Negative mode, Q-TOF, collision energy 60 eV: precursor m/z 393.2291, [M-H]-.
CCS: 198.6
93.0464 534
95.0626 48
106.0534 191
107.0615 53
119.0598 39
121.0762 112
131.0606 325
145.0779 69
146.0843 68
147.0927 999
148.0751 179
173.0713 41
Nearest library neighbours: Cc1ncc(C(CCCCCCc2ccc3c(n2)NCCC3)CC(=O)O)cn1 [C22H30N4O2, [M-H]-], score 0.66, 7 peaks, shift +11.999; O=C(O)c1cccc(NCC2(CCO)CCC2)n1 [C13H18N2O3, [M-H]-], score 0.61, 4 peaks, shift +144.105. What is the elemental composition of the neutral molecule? C23H30N4O2. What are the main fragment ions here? 148.0751 C9H10NO-; 147.0927 C9H11N2-; 131.0606 C8H7N2-; 121.0762 C7H9N2-; 93.0464 C5H5N2-. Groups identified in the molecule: amide; benzene ring; pyrazole. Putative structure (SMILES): CC(C)n1nccc1C12CCC(C1)C2C(=O)NCc1cccc(C(=O)N(C)C)c1.
